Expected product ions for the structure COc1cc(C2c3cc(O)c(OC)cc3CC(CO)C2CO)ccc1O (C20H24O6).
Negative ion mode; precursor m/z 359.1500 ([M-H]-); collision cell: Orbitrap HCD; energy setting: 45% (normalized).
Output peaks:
(159.044, 754) C10H7O2-
(313.107, 1000) C18H17O5-
(344.124, 772) C19H20O6-
